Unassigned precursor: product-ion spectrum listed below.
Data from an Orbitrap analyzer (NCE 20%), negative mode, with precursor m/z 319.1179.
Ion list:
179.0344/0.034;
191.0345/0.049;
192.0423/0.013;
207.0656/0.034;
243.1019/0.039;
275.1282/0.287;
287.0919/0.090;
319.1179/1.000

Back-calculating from [M-H]-, 319.1179 + 1.0073 yields a neutral mass of 320.1252 Da.
Neutral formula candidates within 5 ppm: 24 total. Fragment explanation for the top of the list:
C15H22F2O3S -1.9 ppm, 100%
C17H20O6 -2.5 ppm, 100%
C8H22FN4O6P -2.9 ppm, 98%
Rather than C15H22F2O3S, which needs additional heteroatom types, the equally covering C17H20O6 is selected (-2.5 ppm, RDBE 8).
With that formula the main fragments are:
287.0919 C16H15O5-, loss of methanol (CH4O)
275.1282 C16H19O4-, loss of carbon dioxide (CO2)
243.1019 C15H15O3-, loss of C2H4O3
207.0656 C11H11O4-, loss of C6H8O2
191.0345 C10H7O4-, loss of C7H12O2
Annotation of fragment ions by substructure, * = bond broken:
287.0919 *c1c(C)c2c(c(O)c1CC=C(C)CCC(=O)O)C(=O)OC2
275.1282 *CCC(C)=CCc1c(O)c2c(c(C)c1OC)COC2=O
207.0656 *Cc1c(O)c2c(c(C)c1OC)COC2=O
191.0345 *c1c(O)c2c(c(C)c1OC)COC2=O
Annotated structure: mycophenolic acid (C17H20O6), COc1c(C)c2c(c(O)c1CC=C(C)CCC(=O)O)C(=O)OC2
NPClassifier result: Polyketides / Cyclic polyketides / Phthalide derivatives
Which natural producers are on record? Penicillium griseofulvum, Penicillium brevicompactum, Penicillium roqueforti, Penicillium parvum and 1 more
